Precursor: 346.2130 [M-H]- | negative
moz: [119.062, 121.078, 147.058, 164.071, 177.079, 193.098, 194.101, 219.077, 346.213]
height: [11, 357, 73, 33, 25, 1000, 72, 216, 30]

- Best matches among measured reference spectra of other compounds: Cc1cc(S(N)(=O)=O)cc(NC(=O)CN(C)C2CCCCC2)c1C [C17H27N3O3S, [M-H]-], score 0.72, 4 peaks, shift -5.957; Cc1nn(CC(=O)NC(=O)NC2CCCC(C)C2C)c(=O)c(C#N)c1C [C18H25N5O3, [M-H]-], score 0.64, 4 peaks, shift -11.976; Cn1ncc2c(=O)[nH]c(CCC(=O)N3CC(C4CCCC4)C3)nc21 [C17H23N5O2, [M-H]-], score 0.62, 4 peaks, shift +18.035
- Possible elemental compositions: C14H30ClN7O (+0.7 ppm), C19H29N3O3 (-1.8 ppm), C12H26FN9O2 (+2.7 ppm), C18H34ClNO3 (-7.0 ppm); 20 CHNOPSFCl formulas within 10 ppm
- Formula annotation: C19H29N3O3
- For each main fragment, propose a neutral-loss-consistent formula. 219.077 C11H11N2O3-; 193.098 C10H13N2O2-; 121.078 C7H9N2-
- Structure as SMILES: COCC(=O)Nc1cccc(CNC(=O)NCC2CCC(C)CC2)c1
- Which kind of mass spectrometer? Bruker timsTOF Pro 2
- Collision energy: 40 eV
- Collision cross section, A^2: 184.7
